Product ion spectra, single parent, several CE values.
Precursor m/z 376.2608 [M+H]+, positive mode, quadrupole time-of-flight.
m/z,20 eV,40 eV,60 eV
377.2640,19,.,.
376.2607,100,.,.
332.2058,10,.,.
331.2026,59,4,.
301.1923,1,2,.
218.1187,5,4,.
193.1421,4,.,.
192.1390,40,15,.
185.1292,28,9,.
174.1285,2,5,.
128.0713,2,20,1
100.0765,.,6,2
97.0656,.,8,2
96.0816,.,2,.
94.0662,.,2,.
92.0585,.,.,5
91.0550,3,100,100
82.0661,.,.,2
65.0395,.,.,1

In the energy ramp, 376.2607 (C21H34N3O3+) starts as the base peak and 91.0550 (C7H7+) ends as it.
Chemical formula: C21H33N3O3
Candidate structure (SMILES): CN(C)C1(CNC(=O)N2CCC(COCc3ccccc3)C2)CCOCC1
